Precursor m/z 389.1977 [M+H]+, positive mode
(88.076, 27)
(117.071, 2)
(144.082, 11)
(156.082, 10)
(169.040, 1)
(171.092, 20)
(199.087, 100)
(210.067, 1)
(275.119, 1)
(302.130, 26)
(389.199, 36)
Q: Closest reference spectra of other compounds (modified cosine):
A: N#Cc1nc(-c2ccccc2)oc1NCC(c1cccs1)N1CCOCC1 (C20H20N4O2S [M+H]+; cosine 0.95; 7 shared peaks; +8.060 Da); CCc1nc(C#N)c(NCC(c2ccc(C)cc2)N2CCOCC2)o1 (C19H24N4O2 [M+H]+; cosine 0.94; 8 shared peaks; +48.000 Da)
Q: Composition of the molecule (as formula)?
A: C23H24N4O2
Q: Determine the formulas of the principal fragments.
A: 302.130 C19H16N3O+, 171.092 C11H11N2+, 88.076 C4H10NO+
Q: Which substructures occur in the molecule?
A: tertiary amine, nitrile, benzene ring, morpholine
Q: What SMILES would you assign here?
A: Cc1ccc(C(CNc2oc(-c3ccccc3)nc2C#N)N2CCOCC2)cc1
Q: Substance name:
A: 5-{[2-(4-methylphenyl)-2-(morpholin-4-yl)ethyl]amino}-2-phenyl-1,3-oxazole-4-carbonitrile
Q: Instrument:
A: Bruker timsTOF Pro 2
Q: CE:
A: 20 eV
Q: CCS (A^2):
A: 200.4
